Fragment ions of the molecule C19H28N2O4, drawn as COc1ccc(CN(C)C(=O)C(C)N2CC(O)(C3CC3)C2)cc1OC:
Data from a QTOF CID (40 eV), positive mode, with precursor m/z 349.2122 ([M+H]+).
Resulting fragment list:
Intense: 140.108 [C8H14NO+]; 151.076 [C9H11O2+]. Moderate: 107.050 [C7H7O+]. Faint: 96.081 [C6H10N+]; 108.056 [C7H8O+].
